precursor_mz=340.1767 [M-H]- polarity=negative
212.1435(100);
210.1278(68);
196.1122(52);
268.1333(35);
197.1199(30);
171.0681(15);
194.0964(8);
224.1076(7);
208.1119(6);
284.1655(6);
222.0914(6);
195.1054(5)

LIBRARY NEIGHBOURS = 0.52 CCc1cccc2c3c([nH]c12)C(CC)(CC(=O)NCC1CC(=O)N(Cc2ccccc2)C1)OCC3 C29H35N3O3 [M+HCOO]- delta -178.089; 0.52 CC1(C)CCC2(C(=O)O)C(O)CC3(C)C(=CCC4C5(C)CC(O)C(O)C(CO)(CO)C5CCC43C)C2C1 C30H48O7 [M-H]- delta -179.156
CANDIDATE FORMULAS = C13H23F4N5O (+0.3 ppm), C15H29F2NO3S (+1.0 ppm), C18H23N5O2 (-3.5 ppm), C16H22F3N5 (+3.7 ppm), C9H25FN9O2P (-3.8 ppm); 17 CHNOPSFCl formulas within 5 ppm
FORMULA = C18H23N5O2
PRECURSOR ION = C18H22N5O2-
FRAGMENTS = 224.1076 C15H14NO-, 212.1435 C15H18N-, 210.1278 C15H16N-, 197.1199 C14H15N-, 196.1122 C14H14N-
GROUPS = ester; benzene ring
SMILES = CCOC(=O)C1=C(C)Nc2nnnn2C1c1ccc(C(C)(C)C)cc1
INSTRUMENT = Orbitrap ID-X
COLLISION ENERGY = NCE 60%
